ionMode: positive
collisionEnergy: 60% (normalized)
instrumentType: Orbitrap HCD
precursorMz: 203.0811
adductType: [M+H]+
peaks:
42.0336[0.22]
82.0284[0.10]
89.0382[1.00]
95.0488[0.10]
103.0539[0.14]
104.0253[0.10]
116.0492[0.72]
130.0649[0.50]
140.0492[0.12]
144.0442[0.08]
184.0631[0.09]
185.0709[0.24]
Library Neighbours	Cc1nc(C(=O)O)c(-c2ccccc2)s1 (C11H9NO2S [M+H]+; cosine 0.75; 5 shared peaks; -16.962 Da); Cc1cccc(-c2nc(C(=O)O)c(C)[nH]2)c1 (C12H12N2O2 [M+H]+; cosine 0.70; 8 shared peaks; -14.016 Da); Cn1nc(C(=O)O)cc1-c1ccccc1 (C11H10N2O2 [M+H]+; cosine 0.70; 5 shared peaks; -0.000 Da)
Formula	C11H10N2O2
Fragments	185.0709 C11H9N2O+, 140.0492 C10H6N+, 104.0253 C7H4O+, 95.0488 C6H7O+, 89.0382 C7H5+
Smiles	Cc1ccn(-c2ccccc2C(=O)O)n1
